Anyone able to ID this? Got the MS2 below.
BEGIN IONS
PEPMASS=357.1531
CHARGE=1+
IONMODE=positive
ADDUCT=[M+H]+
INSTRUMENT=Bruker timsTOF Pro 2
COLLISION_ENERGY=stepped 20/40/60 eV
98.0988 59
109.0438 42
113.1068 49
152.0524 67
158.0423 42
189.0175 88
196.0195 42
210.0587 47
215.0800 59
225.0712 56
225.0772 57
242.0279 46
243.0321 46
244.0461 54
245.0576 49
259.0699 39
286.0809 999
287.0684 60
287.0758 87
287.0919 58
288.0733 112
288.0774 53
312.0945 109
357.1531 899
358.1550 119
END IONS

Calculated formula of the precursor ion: C19H22FN4S+. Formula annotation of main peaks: 312.0945 C17H15FN3S+; 286.0809 C15H13FN3S+; 244.0461 C13H9FN2S+. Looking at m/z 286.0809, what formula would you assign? C15H13FN3S+. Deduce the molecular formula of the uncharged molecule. C19H21FN4S. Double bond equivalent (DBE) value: 11. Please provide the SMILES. N1(c2ncnc3sc(C)c(-c4ccc(F)cc4)c23)CCN(CC)CC1.
